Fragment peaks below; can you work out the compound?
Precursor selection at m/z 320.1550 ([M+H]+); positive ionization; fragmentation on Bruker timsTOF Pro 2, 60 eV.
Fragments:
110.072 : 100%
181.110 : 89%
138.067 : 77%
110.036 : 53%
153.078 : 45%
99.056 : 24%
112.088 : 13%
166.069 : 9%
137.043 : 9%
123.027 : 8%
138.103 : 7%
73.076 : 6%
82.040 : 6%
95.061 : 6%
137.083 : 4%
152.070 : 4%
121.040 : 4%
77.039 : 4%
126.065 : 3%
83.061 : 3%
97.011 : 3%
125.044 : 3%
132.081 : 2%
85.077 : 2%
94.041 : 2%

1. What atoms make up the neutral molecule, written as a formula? C15H21N5OS
2. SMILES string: CCn1cc(NC(=O)NCCN2CCc3sccc3C2)cn1
